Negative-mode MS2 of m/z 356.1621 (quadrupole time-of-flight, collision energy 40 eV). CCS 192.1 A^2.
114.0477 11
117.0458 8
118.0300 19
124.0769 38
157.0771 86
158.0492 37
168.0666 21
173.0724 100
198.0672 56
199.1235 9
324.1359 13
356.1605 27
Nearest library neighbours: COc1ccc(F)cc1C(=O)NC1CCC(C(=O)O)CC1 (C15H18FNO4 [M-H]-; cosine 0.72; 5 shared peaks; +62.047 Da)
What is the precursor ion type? [M-H]-
What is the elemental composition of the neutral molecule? C19H23N3O4
Deduced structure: COc1ccccc1-c1nn(C)cc1C(=O)NC1CCC(C(=O)O)CC1
